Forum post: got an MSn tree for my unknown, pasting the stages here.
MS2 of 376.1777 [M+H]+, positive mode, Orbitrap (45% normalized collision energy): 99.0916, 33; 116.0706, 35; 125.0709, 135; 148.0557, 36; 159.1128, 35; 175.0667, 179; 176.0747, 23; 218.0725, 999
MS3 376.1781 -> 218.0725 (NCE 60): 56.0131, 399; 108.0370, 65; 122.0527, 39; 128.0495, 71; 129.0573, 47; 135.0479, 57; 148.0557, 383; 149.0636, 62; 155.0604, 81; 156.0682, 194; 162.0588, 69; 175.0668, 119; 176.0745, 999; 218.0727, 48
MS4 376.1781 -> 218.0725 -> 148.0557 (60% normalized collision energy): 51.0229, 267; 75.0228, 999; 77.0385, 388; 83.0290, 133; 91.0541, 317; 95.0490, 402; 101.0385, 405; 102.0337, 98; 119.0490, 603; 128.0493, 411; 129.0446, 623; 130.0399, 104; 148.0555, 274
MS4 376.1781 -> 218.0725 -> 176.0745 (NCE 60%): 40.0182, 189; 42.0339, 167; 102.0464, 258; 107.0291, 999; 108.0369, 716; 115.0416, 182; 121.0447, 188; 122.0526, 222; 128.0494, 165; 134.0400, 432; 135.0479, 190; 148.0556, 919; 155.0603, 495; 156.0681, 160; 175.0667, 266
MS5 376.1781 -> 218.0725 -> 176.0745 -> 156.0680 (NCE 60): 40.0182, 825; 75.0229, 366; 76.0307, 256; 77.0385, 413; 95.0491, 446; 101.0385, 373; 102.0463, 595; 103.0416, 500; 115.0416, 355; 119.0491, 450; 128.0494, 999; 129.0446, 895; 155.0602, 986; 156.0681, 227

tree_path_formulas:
C18H23FN5O3+ -(C7H14N2O2)-> C11H9FN3O+ -(CNO)-> C10H9FN2+ -(FH)-> C10H8N2+
Provide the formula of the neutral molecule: C18H22FN5O3
Inferred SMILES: n1(-c2ccc(CNC(=O)N3CCN(C(=O)COC)CC3)cc2F)ccnc1
